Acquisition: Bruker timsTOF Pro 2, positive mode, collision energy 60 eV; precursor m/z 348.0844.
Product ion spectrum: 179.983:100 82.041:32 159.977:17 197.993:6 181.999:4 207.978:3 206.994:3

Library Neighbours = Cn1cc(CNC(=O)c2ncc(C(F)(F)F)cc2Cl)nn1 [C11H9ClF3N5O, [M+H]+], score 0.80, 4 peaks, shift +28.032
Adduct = [M+H]+
Candidate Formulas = C13H13ClF3N5O (+3.0 ppm), C7H14F5N3O7 (+5.6 ppm), C10H17ClF3N5OS (-6.7 ppm), C18H18ClNO2S (+7.0 ppm); 97 CHNOPSFCl formulas within 10 ppm
Formula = C13H13ClF3N5O
Smiles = N(Cc1ncnn1C(C)C)C(=O)c1ncc(C(F)(F)F)cc1Cl
Name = 3-chloro-N-{[1-(propan-2-yl)-1H-1,2,4-triazol-5-yl]methyl}-5-(trifluoromethyl)pyridine-2-carboxamide
